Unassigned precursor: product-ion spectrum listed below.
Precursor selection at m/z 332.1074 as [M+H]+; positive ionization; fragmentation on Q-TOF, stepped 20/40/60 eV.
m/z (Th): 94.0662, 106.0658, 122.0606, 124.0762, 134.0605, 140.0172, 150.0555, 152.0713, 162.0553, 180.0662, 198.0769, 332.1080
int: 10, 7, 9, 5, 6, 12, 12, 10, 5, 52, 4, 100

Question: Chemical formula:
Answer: C16H17N3O3S
Question: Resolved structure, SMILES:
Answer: O=C(c1coc(C2CCOCC2)n1)N1CCSc2ncccc21
